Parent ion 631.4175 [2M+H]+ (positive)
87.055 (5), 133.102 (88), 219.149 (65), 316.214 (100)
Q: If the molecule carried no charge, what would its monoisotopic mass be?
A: 315.2059
Q: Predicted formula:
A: C17H25N5O
Q: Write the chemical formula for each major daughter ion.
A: 316.214 C17H26N5O+; 219.149 C13H19N2O+; 133.102 C10H13+; 87.055 C3H7N2O+
Q: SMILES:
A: CCc1nncn1CCNC(=O)NCc1c(C)cc(C)cc1C
Q: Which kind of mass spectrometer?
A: Bruker timsTOF Pro 2
Q: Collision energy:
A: 20/40/60 eV combined
Q: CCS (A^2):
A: 246.3
